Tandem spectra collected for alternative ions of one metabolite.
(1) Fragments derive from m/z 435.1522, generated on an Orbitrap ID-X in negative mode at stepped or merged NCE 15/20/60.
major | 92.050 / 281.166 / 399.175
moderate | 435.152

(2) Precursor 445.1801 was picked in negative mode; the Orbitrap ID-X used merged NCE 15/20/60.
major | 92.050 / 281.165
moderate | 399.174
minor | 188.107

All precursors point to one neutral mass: 400.1828 from 435.1522 as [M+Cl]-, 400.1819 from 445.1801 as [M+HCOO]-.
- What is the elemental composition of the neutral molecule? C22H28N2O3S
- Peak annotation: from the [M+HCOO]- precursor, 399.174 C22H27N2O3S-; 281.165 C18H21N2O-; 92.050 C6H6N-
- Assigned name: 1-(4-tert-butylbenzyl)-1-(1,1-dioxidotetrahydrothiophen-3-yl)-3-phenylurea
- Translate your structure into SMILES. CC(C)(C)c1ccc(CN(C(=O)Nc2ccccc2)C2CCS(=O)(=O)C2)cc1
